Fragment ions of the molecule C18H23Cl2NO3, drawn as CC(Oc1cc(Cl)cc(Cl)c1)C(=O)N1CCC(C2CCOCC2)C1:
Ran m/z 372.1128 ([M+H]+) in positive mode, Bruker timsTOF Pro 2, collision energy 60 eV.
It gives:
tall, above 30% of base peak	182.1541 [C11H20NO+]	126.0915 [C7H12NO+]
medium, 5-30%	156.1384 [C9H18NO+]	154.1226 [C9H16NO+]	154.0185	125.0155 [C7H6Cl+]	110.0963 [C7H12N+]	98.0967 [C6H12N+]	98.0599 [C5H8NO+]	96.0810 [C6H10N+]	95.0858 [C7H11+]	93.0700 [C7H9+]	86.0599 [C4H8NO+]	81.0697 [C6H9+]	79.0543 [C6H7+]	70.0650 [C4H8N+]
